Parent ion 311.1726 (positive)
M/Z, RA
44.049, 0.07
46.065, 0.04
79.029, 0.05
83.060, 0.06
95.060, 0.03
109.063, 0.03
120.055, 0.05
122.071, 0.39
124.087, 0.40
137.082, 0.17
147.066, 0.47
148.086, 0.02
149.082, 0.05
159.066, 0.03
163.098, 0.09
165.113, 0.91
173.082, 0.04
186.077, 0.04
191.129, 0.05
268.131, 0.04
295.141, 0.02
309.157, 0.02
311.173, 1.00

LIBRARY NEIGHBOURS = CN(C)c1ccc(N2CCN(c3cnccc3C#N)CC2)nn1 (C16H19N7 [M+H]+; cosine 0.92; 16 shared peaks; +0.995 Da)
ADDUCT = [M+H]+
CANDIDATE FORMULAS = C15H18N8 (-0.4 ppm), C12H27N2O5P (-1.4 ppm), C12H27FN4S2 (-2.6 ppm), C14H22N4O4 (+3.9 ppm), C14H22F4N2O (-4.8 ppm); 12 CHNOPSFCl formulas within 5 ppm
FORMULA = C15H18N8
SMILES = CN(C)c1ccc(N2CCN(c3nccnc3C#N)CC2)nn1
INSTRUMENT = Orbitrap ID-X
COLLISION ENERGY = 45% (normalized)
